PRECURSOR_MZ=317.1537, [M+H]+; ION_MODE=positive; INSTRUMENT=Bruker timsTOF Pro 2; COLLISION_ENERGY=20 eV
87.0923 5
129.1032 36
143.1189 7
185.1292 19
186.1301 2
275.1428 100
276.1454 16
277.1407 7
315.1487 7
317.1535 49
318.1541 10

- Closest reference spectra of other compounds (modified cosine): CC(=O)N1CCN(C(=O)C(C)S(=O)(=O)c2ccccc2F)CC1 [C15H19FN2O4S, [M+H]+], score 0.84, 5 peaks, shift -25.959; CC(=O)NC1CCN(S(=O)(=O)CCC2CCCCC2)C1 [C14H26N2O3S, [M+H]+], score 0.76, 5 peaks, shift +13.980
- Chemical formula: C14H24N2O4S
- Identify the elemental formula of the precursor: C14H25N2O4S+
- Product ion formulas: 275.1428 C12H23N2O3S+; 185.1292 C9H17N2O2+; 143.1189 C7H15N2O+; 129.1032 C6H13N2O+; 87.0923 C4H11N2+
- What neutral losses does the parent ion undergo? C2H2O (ketene) to 275.1428
- Structure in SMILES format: CC(=O)N1CCN(C(=O)C(C)S(=O)(=O)C2CCCC2)CC1
